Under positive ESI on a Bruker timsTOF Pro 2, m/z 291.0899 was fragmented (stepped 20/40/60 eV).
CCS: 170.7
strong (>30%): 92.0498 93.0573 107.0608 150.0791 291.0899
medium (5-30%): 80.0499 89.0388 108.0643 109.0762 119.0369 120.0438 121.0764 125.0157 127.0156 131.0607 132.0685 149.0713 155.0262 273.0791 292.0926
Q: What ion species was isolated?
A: [M+H]+
Q: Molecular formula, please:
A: C15H15ClN2O2
Q: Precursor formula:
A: C15H16ClN2O2+
Q: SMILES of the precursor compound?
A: Cc1cc(Cl)ccc1OCC(=O)NCc1ccccn1
